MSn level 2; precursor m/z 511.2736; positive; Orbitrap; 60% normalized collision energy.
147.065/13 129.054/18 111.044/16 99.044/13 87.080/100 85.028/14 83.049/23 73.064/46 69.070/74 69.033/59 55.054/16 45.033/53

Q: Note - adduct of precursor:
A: [M+H]+
Q: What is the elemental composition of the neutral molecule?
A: C23H42O12
Q: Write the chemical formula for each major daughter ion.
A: 87.080 C5H11O+; 73.064 C4H9O+; 69.070 C5H9+; 69.033 C4H5O+; 45.033 C2H5O+
Q: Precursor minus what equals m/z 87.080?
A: C18H32O11
Q: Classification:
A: Organic acids and derivatives > Peptidomimetics > Depsipeptides
Q: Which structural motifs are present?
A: ester; alcohol
Q: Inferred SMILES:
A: CC(CC)C(OC(=O)C(OC(=O)C(O)C(C)CC)C(C)C)C(=O)OCC(O)C(O)C(O)C(O)CO
